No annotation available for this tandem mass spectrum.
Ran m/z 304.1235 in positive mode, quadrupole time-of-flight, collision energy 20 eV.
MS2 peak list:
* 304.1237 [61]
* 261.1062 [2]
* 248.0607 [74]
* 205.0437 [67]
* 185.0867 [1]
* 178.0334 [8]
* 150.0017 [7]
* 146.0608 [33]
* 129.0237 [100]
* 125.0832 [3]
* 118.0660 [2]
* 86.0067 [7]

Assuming [M+H]+, what neutral mass results? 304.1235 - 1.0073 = 303.1162 Da.
formula_candidates=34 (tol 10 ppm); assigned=C14H17N5OS; error=+2.8 ppm; rdbe=9
So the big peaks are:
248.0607 C10H10N5OS+, loss of butene (C4H8)
178.0334 C9H8NOS+, loss of C5H10N4
146.0608 C9H8NO+, loss of C5H10N4S
129.0237 C3H5N4S+, loss of C11H13NO
Substructures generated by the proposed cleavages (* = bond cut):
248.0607 *n1nnnc1SCCOc1cccc(C#N)c1
178.0334 *SCCOc1cccc(C#N)c1
146.0608 *CCOc1cccc(C#N)c1
The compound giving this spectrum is 3-(2-{[1-(2-methylpropyl)-1H-1,2,3,4-tetrazol-5-yl]sulfanyl}ethoxy)benzonitrile, C14H17N5OS, SMILES CC(C)Cn1nnnc1SCCOc1cccc(C#N)c1.
